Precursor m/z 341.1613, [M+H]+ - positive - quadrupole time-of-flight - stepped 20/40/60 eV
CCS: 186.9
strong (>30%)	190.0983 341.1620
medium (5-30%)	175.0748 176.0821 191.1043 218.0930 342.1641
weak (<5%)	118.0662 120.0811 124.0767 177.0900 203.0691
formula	C18H20N4O3
smiles	COc1cccc(NC(=O)Cc2c(C)nc3c(c2C)c(=O)[nH]n3C)c1
